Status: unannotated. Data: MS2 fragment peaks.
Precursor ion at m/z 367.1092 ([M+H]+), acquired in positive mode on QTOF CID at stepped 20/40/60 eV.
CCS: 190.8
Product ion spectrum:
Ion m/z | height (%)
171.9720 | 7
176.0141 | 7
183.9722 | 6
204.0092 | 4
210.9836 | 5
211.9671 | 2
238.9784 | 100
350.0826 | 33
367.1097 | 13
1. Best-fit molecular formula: C17H20Cl2N4O
2. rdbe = 9
3. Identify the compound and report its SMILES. CC(N)C1CCCN(C(=O)c2cnn(-c3ccc(Cl)cc3Cl)c2)C1
